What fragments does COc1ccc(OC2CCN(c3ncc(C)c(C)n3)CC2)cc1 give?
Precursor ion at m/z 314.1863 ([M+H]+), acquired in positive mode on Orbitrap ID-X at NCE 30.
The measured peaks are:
136.0868 75
162.1024 14
176.1183 3
190.1338 100
314.1862 12
